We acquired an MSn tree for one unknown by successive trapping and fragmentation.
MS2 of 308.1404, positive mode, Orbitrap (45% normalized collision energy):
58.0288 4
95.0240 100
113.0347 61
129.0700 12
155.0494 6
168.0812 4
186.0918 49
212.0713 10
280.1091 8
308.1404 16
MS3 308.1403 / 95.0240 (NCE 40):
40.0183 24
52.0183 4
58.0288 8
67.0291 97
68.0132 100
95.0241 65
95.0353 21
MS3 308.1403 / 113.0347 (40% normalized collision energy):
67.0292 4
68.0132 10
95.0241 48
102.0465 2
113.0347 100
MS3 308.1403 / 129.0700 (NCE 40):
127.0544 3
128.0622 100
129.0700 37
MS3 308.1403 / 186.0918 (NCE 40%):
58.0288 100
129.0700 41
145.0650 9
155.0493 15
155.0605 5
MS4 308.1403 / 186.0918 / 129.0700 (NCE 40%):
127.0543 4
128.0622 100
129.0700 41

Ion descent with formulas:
C18H18N3O2+, minus C14H15NO gives C4H3N2O+
C18H18N3O2+, minus C8H9N3O2 gives C10H9+
C18H18N3O2+, minus C6H6N2O gives C12H12NO+, minus C2H3NO gives C10H9+
ADDUCT	[M+H]+
FORMULA	C18H17N3O2
SMILES	CNC(=O)c1ccc2cc(C3(O)CCn4cncc43)ccc2c1
NAME	Orteronel
